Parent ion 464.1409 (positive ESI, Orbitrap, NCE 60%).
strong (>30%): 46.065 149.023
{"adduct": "[M+Na]+", "formula": "C23H24FN3O3S", "rdbe": "13", "smiles": "n1c(-c2ccc(F)cc2)csc1CN1CCN(C(=O)COc2ccccc2OC)CC1"}
